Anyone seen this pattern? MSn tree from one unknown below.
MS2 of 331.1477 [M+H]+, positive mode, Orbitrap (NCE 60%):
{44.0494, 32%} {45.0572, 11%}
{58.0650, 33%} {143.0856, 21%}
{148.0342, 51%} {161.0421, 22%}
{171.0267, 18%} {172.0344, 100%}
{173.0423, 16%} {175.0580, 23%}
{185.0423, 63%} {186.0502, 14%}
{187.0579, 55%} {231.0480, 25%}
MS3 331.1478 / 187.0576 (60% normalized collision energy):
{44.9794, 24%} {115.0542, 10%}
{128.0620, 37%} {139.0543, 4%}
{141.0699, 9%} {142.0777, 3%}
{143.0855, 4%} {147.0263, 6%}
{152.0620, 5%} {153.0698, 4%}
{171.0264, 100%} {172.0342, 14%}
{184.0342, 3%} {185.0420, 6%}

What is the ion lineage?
C18H23N2O2S+, minus C6H12N2O2 gives C12H11S+
1. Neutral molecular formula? C18H22N2O2S
2. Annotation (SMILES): CCOC(=O)C(C#N)(CCN(C)C)c1csc2ccc(C)cc12
